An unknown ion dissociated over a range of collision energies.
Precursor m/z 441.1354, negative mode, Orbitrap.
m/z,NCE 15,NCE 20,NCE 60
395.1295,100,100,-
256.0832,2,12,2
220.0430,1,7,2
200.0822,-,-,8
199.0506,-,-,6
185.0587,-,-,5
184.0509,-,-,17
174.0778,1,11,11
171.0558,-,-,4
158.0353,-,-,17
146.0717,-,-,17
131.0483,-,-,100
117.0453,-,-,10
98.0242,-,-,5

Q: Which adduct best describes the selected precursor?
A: [M+HCOO]-
Q: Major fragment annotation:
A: 395.1295 C19H19N6O2S-; 256.0832 C12H10N5O2-; 117.0453 C7H5N2-
Q: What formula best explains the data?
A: C19H20N6O2S
Q: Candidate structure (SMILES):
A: c1(-c2cccc(NC(=O)CCC(=O)N3CCc4sccc4C3)c2)nnnn1C
